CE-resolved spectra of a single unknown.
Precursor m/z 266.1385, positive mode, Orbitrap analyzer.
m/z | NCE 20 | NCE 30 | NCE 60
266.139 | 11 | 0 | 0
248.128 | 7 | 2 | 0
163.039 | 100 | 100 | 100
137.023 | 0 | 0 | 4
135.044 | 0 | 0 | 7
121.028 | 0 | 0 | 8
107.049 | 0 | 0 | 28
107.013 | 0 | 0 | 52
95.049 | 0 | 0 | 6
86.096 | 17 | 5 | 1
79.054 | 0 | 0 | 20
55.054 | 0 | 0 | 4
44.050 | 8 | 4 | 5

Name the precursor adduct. [M+H]+
Empirical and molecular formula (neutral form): C14H19NO4
In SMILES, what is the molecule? CC(O)CCN(C)C(=O)c1cccc2c1OCCO2
